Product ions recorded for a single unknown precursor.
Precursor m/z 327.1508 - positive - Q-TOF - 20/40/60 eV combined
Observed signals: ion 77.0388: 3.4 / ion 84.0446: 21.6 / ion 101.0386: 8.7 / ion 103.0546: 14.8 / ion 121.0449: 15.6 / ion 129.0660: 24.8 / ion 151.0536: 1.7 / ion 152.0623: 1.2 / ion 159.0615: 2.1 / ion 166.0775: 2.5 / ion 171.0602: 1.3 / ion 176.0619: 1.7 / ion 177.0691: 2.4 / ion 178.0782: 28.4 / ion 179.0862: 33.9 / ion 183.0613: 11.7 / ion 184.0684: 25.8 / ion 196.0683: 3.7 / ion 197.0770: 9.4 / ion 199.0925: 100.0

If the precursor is [M+H]+, then M = 327.1508 - 1.0073 = 326.1435 Da.
Accurate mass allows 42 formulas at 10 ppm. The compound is C19H19FN2O2 (+1.4 ppm, 11 rings plus double bonds).
Fragment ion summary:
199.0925 C14H12F+, loss of C5H8N2O2
197.0770 C14H10F+, loss of C5H10N2O2
178.0782 C14H10+, loss of C5H10FN2O2
129.0660 C5H9N2O2+, loss of C14H11F
121.0449 C8H6F+, loss of C11H14N2O2
103.0546 C8H7+, loss of C11H13FN2O2
84.0446 C4H6NO+, loss of C15H14FNO
Which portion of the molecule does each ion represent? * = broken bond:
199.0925 *C(Cc1ccccc1)c1ccccc1F
197.0770 *C(Cc1ccccc1)c1ccccc1F
178.0782 *c1ccccc1C(*)Cc1ccccc1
129.0660 *NC(=O)C1CCC(=O)N1
Annotation: O=C1CCC(C(=O)NC(Cc2ccccc2)c2ccccc2F)N1, C19H19FN2O2
Exact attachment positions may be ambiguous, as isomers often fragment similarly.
